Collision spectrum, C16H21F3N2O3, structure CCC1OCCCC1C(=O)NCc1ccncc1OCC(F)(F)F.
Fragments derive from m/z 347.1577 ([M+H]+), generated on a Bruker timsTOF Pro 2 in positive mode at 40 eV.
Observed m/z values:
Dominant [>30%]: 123.0559 178.0477 [C7H7F3NO+] 205.0584 [C8H8F3N2O+] 207.0741 [C8H10F3N2O+] 347.1581 [C16H22F3N2O3+]
Intermediate [5-30%]: 71.0496 [C4H7O+] 92.0500 [C6H6N+] 95.0862 [C7H11+] 107.0607 [C6H7N2+] 108.0682 [C6H8N2+] 113.0964 [C7H13O+] 176.0321 [C7H5F3NO+] 190.0475 [C8H7F3NO+] 233.0536 [C9H8F3N2O2+] 247.1055 [C11H14F3N2O+] 247.1440 [C14H19N2O2+]
Collision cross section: 181.6
